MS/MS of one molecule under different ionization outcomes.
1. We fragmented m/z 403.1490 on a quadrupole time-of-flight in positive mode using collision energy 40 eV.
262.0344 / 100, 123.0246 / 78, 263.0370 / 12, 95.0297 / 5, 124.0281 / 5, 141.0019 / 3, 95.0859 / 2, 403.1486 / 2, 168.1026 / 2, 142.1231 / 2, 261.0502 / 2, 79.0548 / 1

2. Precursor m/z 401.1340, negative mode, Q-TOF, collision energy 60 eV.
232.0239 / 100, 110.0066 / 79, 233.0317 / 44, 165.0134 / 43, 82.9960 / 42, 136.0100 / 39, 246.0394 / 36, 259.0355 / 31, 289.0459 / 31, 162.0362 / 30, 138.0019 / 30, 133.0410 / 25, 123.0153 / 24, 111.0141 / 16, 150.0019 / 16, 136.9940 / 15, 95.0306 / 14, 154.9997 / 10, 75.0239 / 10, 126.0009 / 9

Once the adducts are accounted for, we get 402.1417 from 403.1490 as [M+H]+; 402.1413 from 401.1340 as [M-H]-.
Which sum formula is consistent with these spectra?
C21H23FN2O3S
Which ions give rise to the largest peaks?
from the [M+H]+ precursor, 262.0344 C13H9FNO2S+, 123.0246 C7H4FO+, 95.0297 C6H4F+
Common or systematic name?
3-fluoro-N-{4-methyl-5-[3-(oxan-4-yl)azetidine-1-carbonyl]thiophen-2-yl}benzamide
Tentative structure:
Cc1cc(NC(=O)c2cccc(F)c2)sc1C(=O)N1CC(C2CCOCC2)C1
